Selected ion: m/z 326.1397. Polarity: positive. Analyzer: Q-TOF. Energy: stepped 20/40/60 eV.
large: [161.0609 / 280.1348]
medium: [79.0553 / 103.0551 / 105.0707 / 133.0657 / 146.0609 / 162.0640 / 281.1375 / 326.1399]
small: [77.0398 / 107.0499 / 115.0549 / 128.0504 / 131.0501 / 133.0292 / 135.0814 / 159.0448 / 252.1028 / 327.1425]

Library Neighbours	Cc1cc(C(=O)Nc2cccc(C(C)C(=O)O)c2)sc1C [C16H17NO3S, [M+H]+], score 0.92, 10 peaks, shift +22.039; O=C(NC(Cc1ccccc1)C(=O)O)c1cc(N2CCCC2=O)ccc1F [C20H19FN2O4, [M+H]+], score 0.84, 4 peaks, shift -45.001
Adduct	[M+H]+
Formula	C19H19NO4
Neutral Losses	CH2O2 (formic acid (or H2O + CO)) to 280.1348
Diagnostic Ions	77.0398 = phenyl
Groups	carboxylic acid; amide; benzene ring
Smiles	CC1Cc2cc(C(=O)Nc3cccc(C(C)C(=O)O)c3)ccc2O1
